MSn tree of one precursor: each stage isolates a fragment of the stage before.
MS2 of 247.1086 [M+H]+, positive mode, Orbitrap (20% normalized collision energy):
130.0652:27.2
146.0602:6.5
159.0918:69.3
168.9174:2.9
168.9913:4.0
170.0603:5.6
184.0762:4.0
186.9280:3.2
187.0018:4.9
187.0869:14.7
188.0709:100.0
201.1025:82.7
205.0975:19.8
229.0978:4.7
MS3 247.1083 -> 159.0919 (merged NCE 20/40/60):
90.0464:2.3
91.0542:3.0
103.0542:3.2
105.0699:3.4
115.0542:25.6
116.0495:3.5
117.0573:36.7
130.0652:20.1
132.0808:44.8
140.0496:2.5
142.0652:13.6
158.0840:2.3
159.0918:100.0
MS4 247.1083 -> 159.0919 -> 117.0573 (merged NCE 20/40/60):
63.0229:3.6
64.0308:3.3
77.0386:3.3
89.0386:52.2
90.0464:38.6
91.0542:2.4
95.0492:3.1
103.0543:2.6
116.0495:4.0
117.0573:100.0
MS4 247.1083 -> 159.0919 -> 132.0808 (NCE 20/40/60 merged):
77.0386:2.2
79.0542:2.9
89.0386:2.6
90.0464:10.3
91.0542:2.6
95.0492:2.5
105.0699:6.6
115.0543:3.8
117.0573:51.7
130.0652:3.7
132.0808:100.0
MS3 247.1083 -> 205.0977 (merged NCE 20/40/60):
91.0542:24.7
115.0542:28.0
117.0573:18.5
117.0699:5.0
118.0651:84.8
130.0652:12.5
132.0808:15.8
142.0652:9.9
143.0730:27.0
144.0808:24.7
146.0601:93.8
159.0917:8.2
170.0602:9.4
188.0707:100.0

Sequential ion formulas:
C13H15N2O3+ -(C3H4O3)-> C10H11N2+ -(C2H4N)-> C8H7N+
C13H15N2O3+ -(C3H4O3)-> C10H11N2+ -(CHN)-> C9H10N+
C13H15N2O3+ -(C2H2O)-> C11H13N2O2+
Formula: C13H14N2O3
Smiles: CC(=O)NC(Cc1c[nH]c2ccccc12)C(=O)O
Name: N-Acetyl-L-tryptophan
